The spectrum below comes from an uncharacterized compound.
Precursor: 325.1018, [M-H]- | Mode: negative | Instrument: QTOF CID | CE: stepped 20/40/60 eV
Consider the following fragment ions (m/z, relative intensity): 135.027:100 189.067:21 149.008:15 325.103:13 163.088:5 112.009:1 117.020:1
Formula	C18H18N2O2S
Smiles	CCC(=O)Nc1ccc(NC(=O)C2CSc3ccccc32)cc1
